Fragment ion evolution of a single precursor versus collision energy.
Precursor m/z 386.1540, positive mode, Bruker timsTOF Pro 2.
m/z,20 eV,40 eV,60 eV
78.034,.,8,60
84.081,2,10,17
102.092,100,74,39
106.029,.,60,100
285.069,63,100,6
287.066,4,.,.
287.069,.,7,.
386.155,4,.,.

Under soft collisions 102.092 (C5H12NO+) leads; under hard collisions 106.029 (C6H4NO+) leads.
Q: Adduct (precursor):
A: [M+H]+
Q: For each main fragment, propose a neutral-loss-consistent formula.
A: 285.069 C15H13N2O2S+, 106.029 C6H4NO+, 102.092 C5H12NO+, 84.081 C5H10N+, 78.034 C5H4N+
Q: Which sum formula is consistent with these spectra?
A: C20H23N3O3S
Q: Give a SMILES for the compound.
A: O=C(Nc1sc2c(c1C(=O)N1CCC(CO)C1)CCCC2)c1cccnc1
Q: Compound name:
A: N-{3-[3-(hydroxymethyl)pyrrolidine-1-carbonyl]-4,5,6,7-tetrahydro-1-benzothiophen-2-yl}pyridine-3-carboxamide
